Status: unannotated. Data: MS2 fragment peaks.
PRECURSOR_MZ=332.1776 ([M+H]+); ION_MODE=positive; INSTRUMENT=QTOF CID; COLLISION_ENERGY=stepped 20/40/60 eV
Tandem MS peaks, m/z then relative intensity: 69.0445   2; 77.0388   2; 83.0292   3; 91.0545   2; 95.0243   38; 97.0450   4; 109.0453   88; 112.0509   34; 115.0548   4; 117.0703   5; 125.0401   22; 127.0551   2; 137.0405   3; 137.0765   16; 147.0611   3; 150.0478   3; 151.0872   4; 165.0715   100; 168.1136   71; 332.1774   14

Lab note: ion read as [M+H]+, so M = 332.1776 - 1.0073 = 331.1703 Da.
Exam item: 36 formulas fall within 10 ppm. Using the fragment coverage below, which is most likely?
C15H23F2N3O3 -1.3 ppm, 98%
C18H22FN3O2 +2.2 ppm, 100%
C11H19F2N9O +6.8 ppm, 100%
C15H26FN3O2S -8.0 ppm, 98%
C18H22FN3O2 and C11H19F2N9O explain the fragments about equally well. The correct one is C18H22FN3O2 (+2.2 ppm, RDBE 9).
Breaking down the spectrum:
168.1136 C8H14N3O+, loss of C10H9FO
165.0715 C10H10FO+, loss of C8H13N3O
137.0765 C9H10F+, loss of C9H13N3O2
125.0401 C7H6FO+, loss of C11H17N3O
117.0703 C9H9+, loss of C9H14FN3O2
115.0548 C9H7+, loss of C9H16FN3O2
112.0509 C4H6N3O+, loss of C14H17FO
109.0453 C7H6F+, loss of C11H17N3O2; fluorobenzyl
95.0243 C4H3N2O+, loss of C14H20FNO
Q: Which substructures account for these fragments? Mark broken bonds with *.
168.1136 *NC(=O)c1cnn(C(C)(C)C)c1
165.0715 *C1CCCOc2ccc(F)cc21
125.0401 *COc1ccc(F)cc1*
112.0509 *NC(=O)c1cnn(*)c1
Formula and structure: C18H22FN3O2; CC(C)(C)n1cc(C(=O)NC2CCCOc3ccc(F)cc32)cn1
